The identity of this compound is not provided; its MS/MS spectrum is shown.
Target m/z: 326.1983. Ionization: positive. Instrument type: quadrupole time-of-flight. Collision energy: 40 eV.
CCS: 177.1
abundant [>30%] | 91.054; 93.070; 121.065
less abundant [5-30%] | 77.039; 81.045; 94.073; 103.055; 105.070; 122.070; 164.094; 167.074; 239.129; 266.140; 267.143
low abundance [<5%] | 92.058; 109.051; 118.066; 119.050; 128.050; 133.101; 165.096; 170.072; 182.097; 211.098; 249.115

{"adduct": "[M+H]+", "formula": "C18H23N5O", "smiles": "Cc1nc2ncnn2c(NCc2ccccc2COC(C)C)c1C"}
